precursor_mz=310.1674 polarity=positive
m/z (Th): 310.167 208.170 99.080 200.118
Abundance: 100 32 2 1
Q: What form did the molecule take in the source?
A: [M+H]+
Q: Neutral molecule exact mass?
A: 309.1608
Q: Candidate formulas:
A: C15H24N3O2P (-1.6 ppm), C16H24ClN3O (-2.2 ppm), C17H19N5O (+3.8 ppm); 10 CHNOPSFCl formulas within 5 ppm
Q: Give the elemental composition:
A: C16H24ClN3O
Q: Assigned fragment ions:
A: 208.170 C13H22NO+
Q: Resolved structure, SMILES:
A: Clc1cnn(C2CC3CCC(C2)N3CC2CCOCC2)c1
Q: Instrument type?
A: Orbitrap ID-X
Q: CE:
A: NCE 20%
